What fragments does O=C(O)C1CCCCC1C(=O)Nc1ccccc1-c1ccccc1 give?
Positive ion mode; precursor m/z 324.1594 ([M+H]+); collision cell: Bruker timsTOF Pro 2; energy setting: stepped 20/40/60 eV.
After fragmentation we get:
79.055:11[C6H7+] 81.071:51[C6H9+] 151.055:31[C12H7+] 153.072:13[C12H9+] 170.097:83[C12H12N+] 178.066:100[C13H8N+] 196.076:44[C13H10NO+] 306.150:75[C20H20NO2+]
CCS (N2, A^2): 174.1
